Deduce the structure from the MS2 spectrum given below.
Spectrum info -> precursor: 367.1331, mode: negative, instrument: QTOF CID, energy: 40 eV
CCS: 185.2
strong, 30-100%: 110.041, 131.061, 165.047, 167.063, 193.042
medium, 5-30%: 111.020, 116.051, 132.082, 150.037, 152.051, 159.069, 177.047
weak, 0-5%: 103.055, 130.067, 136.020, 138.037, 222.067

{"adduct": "[M-H]-", "formula": "C18H17FN6O2", "smiles": "Cc1ccccc1-c1nnn(CC(=O)NCC(=O)Nc2ccc(F)cc2)n1"}
